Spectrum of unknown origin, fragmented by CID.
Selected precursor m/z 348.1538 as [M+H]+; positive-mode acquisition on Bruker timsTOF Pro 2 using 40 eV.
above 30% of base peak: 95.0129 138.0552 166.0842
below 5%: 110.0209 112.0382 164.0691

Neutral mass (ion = [M+H]+): 348.1538 - 1.0073 = 347.1465 Da.
Elemental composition C15H20F3N3O3 (+2.4 ppm, RDBE 6), picked from 62 formulas within 10 ppm.
Fragments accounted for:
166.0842 C7H11F3N+, loss of C8H10N2O3
138.0552 C7H8NO2+, loss of C8H13F3N2O
95.0129 C5H3O2+, loss of C10H18F3N3O
Fragment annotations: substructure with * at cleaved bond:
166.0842 *C1CCCN(CC(F)(F)F)C1
138.0552 *C(C)NC(=O)c1ccoc1
95.0129 *C(=O)c1ccoc1
Answer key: 2-[(furan-3-yl)formamido]-N-[1-(2,2,2-trifluoroethyl)piperidin-3-yl]propanamide (C15H20F3N3O3); SMILES c1(C(=O)NC(C)C(=O)NC2CCCN(CC(F)(F)F)C2)ccoc1
